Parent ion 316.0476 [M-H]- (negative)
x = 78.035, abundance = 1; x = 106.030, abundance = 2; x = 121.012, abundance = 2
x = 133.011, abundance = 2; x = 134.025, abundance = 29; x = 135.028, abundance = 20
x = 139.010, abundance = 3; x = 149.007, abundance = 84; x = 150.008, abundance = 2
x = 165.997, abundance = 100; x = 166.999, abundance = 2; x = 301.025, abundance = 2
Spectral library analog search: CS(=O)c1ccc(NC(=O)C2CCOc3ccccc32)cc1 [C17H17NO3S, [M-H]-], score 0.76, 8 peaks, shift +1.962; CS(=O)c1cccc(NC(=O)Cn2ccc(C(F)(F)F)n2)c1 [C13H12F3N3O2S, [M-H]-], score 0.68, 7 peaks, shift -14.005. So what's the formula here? C16H15NO2S2. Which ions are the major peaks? 165.997 C7H4NO2S-, 149.007 C8H5OS-, 139.010 C6H5NOS-, 135.028 C8H7S-. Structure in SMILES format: CS(=O)c1ccc(NC(=O)C2CSc3ccccc32)cc1. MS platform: Bruker timsTOF Pro 2. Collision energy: 40 eV. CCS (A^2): 177.7.
